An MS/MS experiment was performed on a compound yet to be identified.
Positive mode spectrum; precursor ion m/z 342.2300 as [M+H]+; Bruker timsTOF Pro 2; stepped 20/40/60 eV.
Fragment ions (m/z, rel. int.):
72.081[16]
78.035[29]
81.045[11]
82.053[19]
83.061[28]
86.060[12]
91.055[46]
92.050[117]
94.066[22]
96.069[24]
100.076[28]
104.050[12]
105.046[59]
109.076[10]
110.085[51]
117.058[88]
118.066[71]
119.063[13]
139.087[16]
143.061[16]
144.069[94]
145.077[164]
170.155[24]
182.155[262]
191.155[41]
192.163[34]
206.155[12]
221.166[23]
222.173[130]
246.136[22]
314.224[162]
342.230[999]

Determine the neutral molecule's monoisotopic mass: 341.2216. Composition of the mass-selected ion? C19H28N5O+. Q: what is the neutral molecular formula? C19H27N5O. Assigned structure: c1cncc(Cn2cc(CN3CCOC(C4CCCCC4)C3)nn2)c1. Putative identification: 2-cyclohexyl-4-({1-[(pyridin-3-yl)methyl]-1H-1,2,3-triazol-4-yl}methyl)morpholine.
